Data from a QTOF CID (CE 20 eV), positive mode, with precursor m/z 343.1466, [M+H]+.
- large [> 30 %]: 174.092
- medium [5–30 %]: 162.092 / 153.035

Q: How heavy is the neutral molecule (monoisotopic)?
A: 342.1380
Q: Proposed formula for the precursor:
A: C19H20FN2O3+
Q: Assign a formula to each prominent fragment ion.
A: 174.092 C11H12NO+, 162.092 C10H12NO+, 153.035 C8H6FO2+
Q: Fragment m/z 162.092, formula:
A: C10H12NO+
Q: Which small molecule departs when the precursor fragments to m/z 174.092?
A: C8H8FNO2
Q: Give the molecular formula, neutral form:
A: C19H19FN2O3
Q: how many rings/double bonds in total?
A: 11
Q: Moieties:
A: amide, lactam, methoxy, benzene ring, aryl fluoride
Q: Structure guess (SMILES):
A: COc1ccc(C(=O)NCc2ccc(N3CCCC3=O)cc2)c(F)c1
Q: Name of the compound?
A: 2-fluoro-4-methoxy-N-{[4-(2-oxopyrrolidin-1-yl)phenyl]methyl}benzamide
